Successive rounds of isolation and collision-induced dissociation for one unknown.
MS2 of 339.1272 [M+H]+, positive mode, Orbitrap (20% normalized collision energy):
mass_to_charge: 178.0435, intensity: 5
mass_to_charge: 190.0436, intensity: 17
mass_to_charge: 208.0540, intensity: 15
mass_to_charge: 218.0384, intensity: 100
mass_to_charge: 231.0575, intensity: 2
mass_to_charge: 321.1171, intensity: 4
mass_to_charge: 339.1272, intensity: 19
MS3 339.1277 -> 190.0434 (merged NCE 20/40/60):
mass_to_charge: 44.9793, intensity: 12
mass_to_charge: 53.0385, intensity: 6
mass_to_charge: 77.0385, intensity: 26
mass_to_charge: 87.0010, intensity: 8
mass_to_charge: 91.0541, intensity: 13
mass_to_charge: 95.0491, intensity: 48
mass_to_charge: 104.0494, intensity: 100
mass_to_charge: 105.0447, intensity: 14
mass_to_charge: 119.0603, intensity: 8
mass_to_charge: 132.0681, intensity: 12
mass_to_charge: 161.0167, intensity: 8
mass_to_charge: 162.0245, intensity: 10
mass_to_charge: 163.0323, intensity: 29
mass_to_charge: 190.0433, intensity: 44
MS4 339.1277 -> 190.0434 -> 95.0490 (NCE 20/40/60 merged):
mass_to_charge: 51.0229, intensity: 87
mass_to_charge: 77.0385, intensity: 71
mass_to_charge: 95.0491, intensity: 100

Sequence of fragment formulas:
C18H19N4OS+ -(C9H11NO)-> C9H8N3S+
formula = C18H18N4OS
smiles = CCc1cccc(NC(=O)CSc2ncnn2-c2ccccc2)c1
